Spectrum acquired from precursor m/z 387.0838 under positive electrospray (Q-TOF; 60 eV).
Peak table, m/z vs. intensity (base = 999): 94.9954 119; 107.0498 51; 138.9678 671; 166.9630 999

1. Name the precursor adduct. [M+H]+
2. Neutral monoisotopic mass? 386.0759
3. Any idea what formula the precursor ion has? C19H19N2O3S2+
4. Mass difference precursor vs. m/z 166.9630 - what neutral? C12H16N2O2
5. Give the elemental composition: C19H18N2O3S2
6. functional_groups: carboxylic acid, amide, tertiary amine, benzene ring, piperazine, thiophene
7. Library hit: 4-[(4-{thieno[3,2-b]thiophene-2-carbonyl}piperazin-1-yl)methyl]benzoic acid
8. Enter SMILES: O=C(O)c1ccc(CN2CCN(C(=O)c3cc4sccc4s3)CC2)cc1
